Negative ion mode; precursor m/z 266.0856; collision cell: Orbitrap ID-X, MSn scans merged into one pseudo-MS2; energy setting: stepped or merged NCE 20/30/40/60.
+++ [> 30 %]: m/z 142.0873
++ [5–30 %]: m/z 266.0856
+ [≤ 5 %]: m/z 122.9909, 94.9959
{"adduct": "[M-H]-", "neutral_mass": "267.0929", "formula": "C13H17NO3S", "fragments": "142.0873 C7H12NO2-, 94.9959 C5H3S-", "smiles": "O=C(O)CC1CCN(C(=O)Cc2cccs2)CC1"}
